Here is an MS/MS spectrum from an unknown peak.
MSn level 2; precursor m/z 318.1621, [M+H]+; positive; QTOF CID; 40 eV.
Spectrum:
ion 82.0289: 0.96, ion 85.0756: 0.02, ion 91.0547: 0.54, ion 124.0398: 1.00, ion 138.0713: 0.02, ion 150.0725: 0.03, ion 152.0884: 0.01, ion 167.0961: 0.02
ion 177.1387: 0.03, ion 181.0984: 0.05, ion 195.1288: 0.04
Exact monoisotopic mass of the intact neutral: 317.1540. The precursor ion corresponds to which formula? C17H21FN3O2+. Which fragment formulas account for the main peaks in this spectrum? 195.1288 C11H16FN2+; 181.0984 C9H13N2O2+; 150.0725 C9H9FN+; 124.0398 C6H6NO2+; 82.0289 C4H4NO+. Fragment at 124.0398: C6H6NO2+. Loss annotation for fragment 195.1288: C6H5NO2. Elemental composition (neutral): C17H20FN3O2. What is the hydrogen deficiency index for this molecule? 9. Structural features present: amide, aniline nitrogen, benzene ring, aryl fluoride. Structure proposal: Cc1noc(C)c1C(=O)N1CCCN(c2ccc(F)cc2)CC1.
